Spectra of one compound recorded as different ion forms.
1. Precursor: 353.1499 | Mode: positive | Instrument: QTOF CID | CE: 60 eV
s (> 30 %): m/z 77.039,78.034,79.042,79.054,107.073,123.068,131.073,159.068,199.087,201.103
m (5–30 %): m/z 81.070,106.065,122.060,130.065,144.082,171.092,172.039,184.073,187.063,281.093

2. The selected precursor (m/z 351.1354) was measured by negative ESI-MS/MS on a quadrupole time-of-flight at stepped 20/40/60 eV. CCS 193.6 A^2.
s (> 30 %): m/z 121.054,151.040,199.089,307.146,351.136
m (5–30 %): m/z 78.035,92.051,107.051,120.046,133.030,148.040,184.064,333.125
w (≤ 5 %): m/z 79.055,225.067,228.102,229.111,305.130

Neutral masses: 352.1426 from 353.1499 as [M+H]+, 352.1427 from 351.1354 as [M-H]-.
Formula: C20H20N2O4
Fragments: from the [M+H]+ precursor, 199.087 C12H11N2O+; 159.068 C10H9NO+; 123.068 C7H9NO+; 79.042 C5H5N+; 78.034 C5H4N+
Smiles: Cc1cc(NC(=O)C2CC=CCC2C(=O)O)ccc1Oc1cccnc1
